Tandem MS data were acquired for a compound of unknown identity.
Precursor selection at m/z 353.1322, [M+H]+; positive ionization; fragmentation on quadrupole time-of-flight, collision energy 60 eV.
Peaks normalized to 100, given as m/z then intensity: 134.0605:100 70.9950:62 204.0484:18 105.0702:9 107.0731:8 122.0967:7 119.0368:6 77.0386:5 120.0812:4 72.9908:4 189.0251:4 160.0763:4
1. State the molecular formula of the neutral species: C20H20N2O2S
2. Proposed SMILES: COc1cccc(-c2nc(CC(=O)Nc3cc(C)ccc3C)cs2)c1
